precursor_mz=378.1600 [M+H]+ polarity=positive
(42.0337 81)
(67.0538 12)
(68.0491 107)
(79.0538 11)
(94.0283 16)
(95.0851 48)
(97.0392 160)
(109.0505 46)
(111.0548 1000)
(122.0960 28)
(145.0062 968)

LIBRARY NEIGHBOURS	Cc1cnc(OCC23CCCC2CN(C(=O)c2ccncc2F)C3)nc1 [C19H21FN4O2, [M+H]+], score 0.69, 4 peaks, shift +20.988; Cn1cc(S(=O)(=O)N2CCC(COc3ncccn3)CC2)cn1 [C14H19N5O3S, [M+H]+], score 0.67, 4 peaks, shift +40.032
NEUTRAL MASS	377.1522
CANDIDATE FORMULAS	C15H17F2N9O (+0.8 ppm), C17H23N5O3S (+1.5 ppm), C15H30Cl2FNO4 (-2.3 ppm), C13H22F2N7O2P (-3.6 ppm), C14H21F2N5O5 (+4.4 ppm); 47 CHNOPSFCl formulas within 5 ppm
FORMULA	C17H23N5O3S
FRAGMENTS	145.0062 C4H5N2O2S+, 111.0548 C5H7N2O+, 97.0392 C4H5N2O+, 95.0851 C7H11+, 42.0337 C2H4N+
GROUPS	sulfonamide, pyrrolidine, pyrazole, pyrimidine
SMILES	C(Oc1nccc(C)n1)C12CCCC1CN(S(=O)(=O)c1cnn(C)c1)C2
INSTRUMENT	Orbitrap ID-X
COLLISION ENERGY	NCE 60
